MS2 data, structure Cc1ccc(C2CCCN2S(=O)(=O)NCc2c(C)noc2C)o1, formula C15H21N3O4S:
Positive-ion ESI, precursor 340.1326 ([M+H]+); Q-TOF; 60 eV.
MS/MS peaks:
68.050   100 = C4H6N+
70.066   45 = C4H8N+
79.055   13 = C6H7+
80.050   10 = C5H6N+
83.061   15 = C4H7N2+
91.055   22 = C7H7+
108.043   6 = C6H6NO+
110.060   38 = C6H8NO+
115.055   21 = C9H7+
149.039   13
150.092   14 = C9H12NO+
189.035   12
Ion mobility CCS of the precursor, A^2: 173.8
